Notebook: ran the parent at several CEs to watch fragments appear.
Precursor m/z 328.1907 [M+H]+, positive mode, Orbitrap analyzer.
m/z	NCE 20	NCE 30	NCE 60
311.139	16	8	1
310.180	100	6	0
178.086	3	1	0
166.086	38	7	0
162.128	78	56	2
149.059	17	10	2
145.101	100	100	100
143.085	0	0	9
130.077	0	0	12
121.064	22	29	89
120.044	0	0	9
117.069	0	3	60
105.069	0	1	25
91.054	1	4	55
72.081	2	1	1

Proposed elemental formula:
C20H25NO3
Putative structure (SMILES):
COc1cccc(CC(=O)NCC(C)(O)CCc2ccccc2)c1
